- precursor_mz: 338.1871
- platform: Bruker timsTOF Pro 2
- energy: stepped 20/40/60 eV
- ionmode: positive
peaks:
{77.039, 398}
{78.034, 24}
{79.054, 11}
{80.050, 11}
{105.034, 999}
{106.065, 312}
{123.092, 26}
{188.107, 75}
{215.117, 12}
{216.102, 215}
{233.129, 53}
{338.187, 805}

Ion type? [M+H]+. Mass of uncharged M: 337.1790. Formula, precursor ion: C20H24N3O2+. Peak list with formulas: 233.129 C13H17N2O2+; 216.102 C13H14NO2+; 188.107 C12H14NO+; 106.065 C7H8N+; 105.034 C7H5O+; 77.039 C6H5+. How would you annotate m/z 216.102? C13H14NO2+. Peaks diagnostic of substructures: 105.034 = benzoyl, 77.039 = phenyl. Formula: C20H23N3O2. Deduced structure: CC(NC(=O)C1CCCN(C(=O)c2ccccc2)C1)c1cccnc1.
